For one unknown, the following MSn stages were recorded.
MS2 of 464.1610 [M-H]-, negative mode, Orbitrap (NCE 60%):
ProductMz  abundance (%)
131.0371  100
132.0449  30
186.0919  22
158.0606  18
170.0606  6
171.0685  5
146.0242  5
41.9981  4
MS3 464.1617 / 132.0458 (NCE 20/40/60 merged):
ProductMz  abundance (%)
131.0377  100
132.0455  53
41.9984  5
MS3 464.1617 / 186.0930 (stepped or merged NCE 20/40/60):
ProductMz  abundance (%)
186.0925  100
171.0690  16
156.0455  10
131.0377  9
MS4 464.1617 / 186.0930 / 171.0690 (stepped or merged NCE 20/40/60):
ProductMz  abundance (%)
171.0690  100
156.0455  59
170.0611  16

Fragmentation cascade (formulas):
C28H22N3O4-, minus C20H16N2O3 gives C8H6NO-
C28H22N3O4-, minus C16H10N2O3 gives C12H12NO-, minus CH3 gives C11H9NO-
{"formula": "C28H23N3O4", "smiles": "O=C1Nc2ccccc2C1C1CCN(C(=O)c2cccc(N3C(=O)c4ccccc4C3=O)c2)CC1"}
